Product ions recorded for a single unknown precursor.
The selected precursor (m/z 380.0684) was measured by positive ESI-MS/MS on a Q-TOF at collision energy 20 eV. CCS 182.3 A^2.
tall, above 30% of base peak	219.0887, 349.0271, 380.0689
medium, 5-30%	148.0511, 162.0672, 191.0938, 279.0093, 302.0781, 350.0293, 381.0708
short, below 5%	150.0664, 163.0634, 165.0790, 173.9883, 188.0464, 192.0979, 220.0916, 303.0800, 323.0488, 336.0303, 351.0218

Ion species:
[M+H]+
What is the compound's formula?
C16H15Cl2N5O2
Functional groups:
amide, benzene ring, pyrimidine, aryl chloride
Can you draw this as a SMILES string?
C(C(=O)Nc1c(Cl)cccc1Cl)N(CC)c1ncnc2onc(C)c12
